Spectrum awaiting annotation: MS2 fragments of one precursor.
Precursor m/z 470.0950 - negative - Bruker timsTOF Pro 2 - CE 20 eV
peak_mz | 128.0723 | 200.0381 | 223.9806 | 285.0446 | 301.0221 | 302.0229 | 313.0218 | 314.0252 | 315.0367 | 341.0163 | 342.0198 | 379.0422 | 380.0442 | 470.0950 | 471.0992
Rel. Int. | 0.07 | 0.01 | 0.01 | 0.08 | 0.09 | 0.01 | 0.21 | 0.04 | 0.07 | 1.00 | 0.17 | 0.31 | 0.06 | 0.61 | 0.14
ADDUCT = [M-H]-
FORMULA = C23H22ClN3O4S
SMILES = O=C(O)C1CCN(C(=O)CSc2nc3cc(Cl)ccc3c(=O)n2Cc2ccccc2)CC1
